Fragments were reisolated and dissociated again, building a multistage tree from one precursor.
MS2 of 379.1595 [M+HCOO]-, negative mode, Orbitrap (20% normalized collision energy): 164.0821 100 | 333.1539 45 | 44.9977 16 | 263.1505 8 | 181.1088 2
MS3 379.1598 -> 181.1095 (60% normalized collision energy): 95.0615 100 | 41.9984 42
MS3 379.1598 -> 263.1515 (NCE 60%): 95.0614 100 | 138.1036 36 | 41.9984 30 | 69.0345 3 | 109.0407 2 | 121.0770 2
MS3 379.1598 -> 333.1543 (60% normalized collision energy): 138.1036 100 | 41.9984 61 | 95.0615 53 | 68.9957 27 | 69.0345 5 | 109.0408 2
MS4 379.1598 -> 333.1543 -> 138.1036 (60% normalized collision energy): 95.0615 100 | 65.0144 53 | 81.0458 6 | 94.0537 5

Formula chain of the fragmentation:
C15H22F3N4O4- -(C7H9F3O3)-> C8H13N4O-
C15H22F3N4O4- -(C2H3F3O2)-> C13H19N4O2-
C15H22F3N4O4- -(CH2O2)-> C14H20F3N4O2- -(C7H8F3NO2)-> C7H12N3-
{"formula": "C14H21F3N4O2", "smiles": "Cc1cc(CC(C)NC(=O)N2CCC(O)(C(F)(F)F)CC2)n[nH]1"}
